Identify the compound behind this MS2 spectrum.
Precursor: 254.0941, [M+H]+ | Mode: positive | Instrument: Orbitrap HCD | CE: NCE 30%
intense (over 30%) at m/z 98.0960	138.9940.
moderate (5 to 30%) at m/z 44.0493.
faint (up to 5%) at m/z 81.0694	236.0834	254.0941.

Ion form [M+H]+; neutral M computed as 254.0941 - 1.0073 = 253.0868.
Neutral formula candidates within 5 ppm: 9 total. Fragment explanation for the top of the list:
C12H16NO3P +0.2 ppm, 100%
C13H16ClNO2 -0.5 ppm, 100%
C11H12FN3O3 +2.2 ppm, 100%
C8H13F2N3O4 -2.3 ppm, 41%
C7H11N9S +4.0 ppm, 98%
On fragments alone C13H16ClNO2 and C12H16NO3P are a draw. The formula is C13H16ClNO2 (-0.5 ppm, RDBE 6).
So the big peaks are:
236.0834 C13H15ClNO+, loss of water (H2O)
138.9940 C7H4ClO+, loss of C6H13NO
98.0960 C6H12N+, loss of C7H5ClO2
44.0493 C2H6N+, loss of C11H11ClO2
Suggested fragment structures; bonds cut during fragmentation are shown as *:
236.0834 *CC1CCCCN1C(=O)c1ccc(Cl)cc1
138.9940 *C(=O)c1ccc(Cl)cc1
98.0960 *CC1CCCCN1*
Match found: C13H16ClNO2 / O=C(c1ccc(Cl)cc1)N1CCCCC1CO
